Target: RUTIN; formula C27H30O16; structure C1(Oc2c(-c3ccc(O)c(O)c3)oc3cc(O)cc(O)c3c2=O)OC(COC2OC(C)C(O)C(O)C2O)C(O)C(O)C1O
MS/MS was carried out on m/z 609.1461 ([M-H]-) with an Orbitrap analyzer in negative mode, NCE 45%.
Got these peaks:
masses: [151.0027, 178.9975, 255.0287, 271.0236, 300.0262, 301.0342]
heights: [68, 51, 64, 95, 1000, 291]
label: ["C7H3O4-", null, "C14H7O5-", "C14H7O6-", "C15H8O7-", "C15H9O7-"]
